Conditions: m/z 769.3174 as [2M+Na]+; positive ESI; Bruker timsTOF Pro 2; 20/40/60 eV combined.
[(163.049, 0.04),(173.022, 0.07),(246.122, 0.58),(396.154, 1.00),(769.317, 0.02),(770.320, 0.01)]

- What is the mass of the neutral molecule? 373.1638
- Candidate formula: C19H23N3O5
- What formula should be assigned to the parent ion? C38H46N6NaO10+
- Major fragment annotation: 396.154 C19H23N3NaO5+; 246.122 C11H17N3NaO2+; 173.022 C8H6NaO3+; 163.049 C6H8N2NaO2+
- Structural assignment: COc1ccc(C(=O)N2CCCCC2c2nnc(C3CCCO3)o2)c(O)c1
